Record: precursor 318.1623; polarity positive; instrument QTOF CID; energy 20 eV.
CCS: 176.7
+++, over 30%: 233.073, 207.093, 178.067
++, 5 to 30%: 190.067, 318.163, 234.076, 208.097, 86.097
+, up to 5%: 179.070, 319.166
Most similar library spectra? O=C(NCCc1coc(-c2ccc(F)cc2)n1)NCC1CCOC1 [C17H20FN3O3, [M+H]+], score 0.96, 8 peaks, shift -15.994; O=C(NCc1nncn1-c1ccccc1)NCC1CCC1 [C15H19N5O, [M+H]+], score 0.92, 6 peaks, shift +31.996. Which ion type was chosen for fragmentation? [M+H]+. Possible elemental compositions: C12H23F4N3S (+0.4 ppm), C17H20FN3O2 (+3.4 ppm), C15H28NO2PS (-8.9 ppm); 31 CHNOPSFCl formulas within 10 ppm. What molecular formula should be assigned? C17H20FN3O2. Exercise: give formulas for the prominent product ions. 233.073 C12H10FN2O2+; 207.093 C11H12FN2O+; 178.067 C10H9FNO+. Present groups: urea; benzene ring; aryl fluoride. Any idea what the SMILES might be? O=C(NCCc1coc(-c2ccc(F)cc2)n1)NC1CCCC1.
